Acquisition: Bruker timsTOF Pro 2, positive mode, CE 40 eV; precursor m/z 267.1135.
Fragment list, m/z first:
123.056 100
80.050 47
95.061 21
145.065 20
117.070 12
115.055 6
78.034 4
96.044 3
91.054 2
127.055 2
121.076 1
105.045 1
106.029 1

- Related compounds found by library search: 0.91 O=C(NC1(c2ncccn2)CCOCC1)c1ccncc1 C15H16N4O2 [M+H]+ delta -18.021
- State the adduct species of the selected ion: [M+H]+
- From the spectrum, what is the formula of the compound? C16H14N2O2
- Main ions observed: 145.065 C10H9O+; 123.056 C6H7N2O+; 117.070 C9H9+; 95.061 C5H7N2+; 80.050 C5H6N+
- Give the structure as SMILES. c1cnccc1C(=O)NC(C)c1cc2ccccc2o1
